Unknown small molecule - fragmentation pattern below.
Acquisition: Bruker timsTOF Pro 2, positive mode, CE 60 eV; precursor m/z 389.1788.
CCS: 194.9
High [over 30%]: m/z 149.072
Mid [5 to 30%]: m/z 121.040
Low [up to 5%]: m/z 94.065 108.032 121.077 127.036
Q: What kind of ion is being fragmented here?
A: [M+H]+
Q: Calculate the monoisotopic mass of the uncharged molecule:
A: 388.1711
Q: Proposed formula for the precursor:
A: C20H23F2N4O2+
Q: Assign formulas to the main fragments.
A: 121.040 C6H5N2O+
Q: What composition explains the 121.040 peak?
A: C6H5N2O+
Q: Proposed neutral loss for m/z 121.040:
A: C14H18F2N2O
Q: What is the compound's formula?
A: C20H22F2N4O2
Q: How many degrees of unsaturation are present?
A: 11
Q: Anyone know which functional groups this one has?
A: amide, lactam, benzene ring, pyrazole, aryl fluoride
Q: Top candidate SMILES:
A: O=C(NC1CCCN(Cc2ccc(F)cc2F)C1=O)c1cnn2c1CCCC2
